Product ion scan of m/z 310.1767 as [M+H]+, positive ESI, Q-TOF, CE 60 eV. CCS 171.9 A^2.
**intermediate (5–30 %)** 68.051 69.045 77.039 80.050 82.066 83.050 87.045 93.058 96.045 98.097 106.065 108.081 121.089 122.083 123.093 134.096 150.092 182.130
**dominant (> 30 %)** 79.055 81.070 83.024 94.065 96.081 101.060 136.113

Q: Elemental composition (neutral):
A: C15H23N3O4
Q: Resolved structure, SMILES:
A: Cc1noc(C2(C)CCN(C(=O)C3OCCOC3C)CC2)n1
